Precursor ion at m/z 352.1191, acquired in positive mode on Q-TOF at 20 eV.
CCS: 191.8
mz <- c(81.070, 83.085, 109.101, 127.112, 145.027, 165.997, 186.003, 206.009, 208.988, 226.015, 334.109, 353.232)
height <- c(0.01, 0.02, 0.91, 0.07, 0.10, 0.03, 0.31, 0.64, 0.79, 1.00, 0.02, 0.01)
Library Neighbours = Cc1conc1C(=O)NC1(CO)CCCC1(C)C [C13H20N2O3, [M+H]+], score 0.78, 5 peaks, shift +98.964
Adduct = [M+H]+
Formula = C15H20F3NO3S
Fragments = 226.015 C7H7F3NO2S+, 208.988 C7H4F3O2S+, 109.101 C8H13+
Smiles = O=S(=O)(NC1CCCCCC1CO)c1ccccc1C(F)(F)F
